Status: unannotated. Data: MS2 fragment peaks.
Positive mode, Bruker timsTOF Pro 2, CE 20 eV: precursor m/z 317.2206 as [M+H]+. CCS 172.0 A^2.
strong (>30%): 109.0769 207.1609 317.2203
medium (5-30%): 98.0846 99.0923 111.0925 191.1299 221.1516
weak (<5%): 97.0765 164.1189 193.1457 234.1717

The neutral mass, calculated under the [M+H]+ assumption, is 317.2206 - 1.0073 = 316.2133 Da.
Considering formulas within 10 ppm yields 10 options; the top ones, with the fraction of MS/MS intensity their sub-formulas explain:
C12H25FN8O -0.7 ppm, 91%
C15H24N8 +2.9 ppm, 100%
C19H28N2O2 -5.5 ppm, 94%
C12H28N8S -7.7 ppm, 91%
The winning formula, C15H24N8, shows a +2.9 ppm deviation and RDBE 8.
Identify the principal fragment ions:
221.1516 C10H17N6+, loss of C5H8N2
207.1609 C11H19N4+, loss of C4H6N4
111.0925 C6H11N2+, loss of C9H14N6
109.0769 C6H9N2+, loss of C9H16N6
99.0923 C5H11N2+, loss of C10H14N6
Which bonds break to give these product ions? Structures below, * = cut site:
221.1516 *CN1CCN(Cc2nnnn2C2CC2)CC1
207.1609 *CN1CCN(Cc2nccn2CC)CC1
111.0925 *Cc1nccn1CC
109.0769 *Cc1nccn1CC
Solution: 1-[(1-cyclopropyl-1H-1,2,3,4-tetrazol-5-yl)methyl]-4-[(1-ethyl-1H-imidazol-2-yl)methyl]piperazine (C15H24N8), SMILES CCn1ccnc1CN1CCN(Cc2nnnn2C2CC2)CC1.
